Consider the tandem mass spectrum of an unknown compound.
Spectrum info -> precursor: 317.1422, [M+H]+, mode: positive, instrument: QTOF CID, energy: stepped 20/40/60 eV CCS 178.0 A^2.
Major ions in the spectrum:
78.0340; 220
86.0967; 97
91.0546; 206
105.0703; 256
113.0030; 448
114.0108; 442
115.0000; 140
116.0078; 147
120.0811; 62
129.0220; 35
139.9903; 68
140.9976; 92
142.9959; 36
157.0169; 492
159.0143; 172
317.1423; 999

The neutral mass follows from [M+H]+ as 317.1422 - 1.0073 = 316.1349 Da.
Elemental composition C18H21ClN2O (+2.2 ppm, RDBE 9), picked from 46 formulas within 10 ppm.
Top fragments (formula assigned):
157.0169 C6H6ClN2O+, loss of C12H16
114.0108 C5H5ClN+, loss of C13H17NO
105.0703 C8H9+, loss of C10H13ClN2O
91.0546 C7H7+, loss of C11H15ClN2O; benzyl/tropylium
78.0340 C5H4N+, loss of C13H18ClNO
The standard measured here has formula C18H21ClN2O and structure CC(C)(C)C(Cc1ccccc1)NC(=O)c1ccncc1Cl.
Stereochemistry: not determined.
